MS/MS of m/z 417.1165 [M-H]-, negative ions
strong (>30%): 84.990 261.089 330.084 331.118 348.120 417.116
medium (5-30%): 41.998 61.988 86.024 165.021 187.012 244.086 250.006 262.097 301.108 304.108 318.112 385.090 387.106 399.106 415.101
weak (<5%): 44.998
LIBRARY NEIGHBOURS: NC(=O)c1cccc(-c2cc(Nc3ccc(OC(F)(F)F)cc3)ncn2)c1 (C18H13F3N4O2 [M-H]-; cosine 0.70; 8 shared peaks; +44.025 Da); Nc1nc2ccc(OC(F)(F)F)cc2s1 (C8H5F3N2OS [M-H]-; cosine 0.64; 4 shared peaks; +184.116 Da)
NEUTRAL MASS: 418.1253
FORMULA: C20H17F3N4O3
CLASS: Diazines / Pyrimidines and pyrimidine derivatives
NAME: GNF-5
SMILES: O=C(NCCO)c1cccc(-c2cc(Nc3ccc(OC(F)(F)F)cc3)ncn2)c1
INSTRUMENT: Orbitrap ID-X
COLLISION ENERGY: NCE 45
